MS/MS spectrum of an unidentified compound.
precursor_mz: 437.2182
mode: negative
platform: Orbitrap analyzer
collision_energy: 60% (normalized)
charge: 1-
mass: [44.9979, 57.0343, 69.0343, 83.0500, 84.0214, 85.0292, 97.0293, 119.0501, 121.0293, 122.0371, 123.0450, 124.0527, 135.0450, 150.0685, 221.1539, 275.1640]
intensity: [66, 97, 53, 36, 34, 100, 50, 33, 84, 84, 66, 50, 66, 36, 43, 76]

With [M+HCOO]- as the ion type, we get M = 437.2182 - 44.9982 = 392.2200.
Taking C22H32O6 from the 29 candidates at 5 ppm (+0.3 ppm error, RDBE 7).
Given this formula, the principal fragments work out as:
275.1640 C17H23O3-, loss of C6H10O5
122.0371 C7H6O2-, loss of C16H27O6
121.0293 C7H5O2-, loss of C16H28O6
85.0292 C4H5O2-, loss of C19H28O6
57.0343 C3H5O-, loss of C20H28O7
Any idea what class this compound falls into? Oxepanes
Here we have Epoxyphomalin C, C22H32O6, whose SMILES is C=C1C(O)C(O)C2(CC3C(C)=CCC4C(C)(C(=O)O)CCCC34C)OC2C1O.
